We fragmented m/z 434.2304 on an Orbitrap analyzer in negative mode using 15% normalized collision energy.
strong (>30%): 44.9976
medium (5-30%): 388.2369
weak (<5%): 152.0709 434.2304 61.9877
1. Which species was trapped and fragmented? [M+HCOO]-
2. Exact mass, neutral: 389.2315
3. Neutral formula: C21H31N3O4
4. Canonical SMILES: COc1cccc(NC(=O)NC2CC3CCC(C2)N3C2CCOCC2)c1OC
5. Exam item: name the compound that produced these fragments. 1-(2,3-Dimethoxyphenyl)-3-[8-(oxan-4-yl)-8-azabicyclo[3.2.1]octan-3-yl]urea
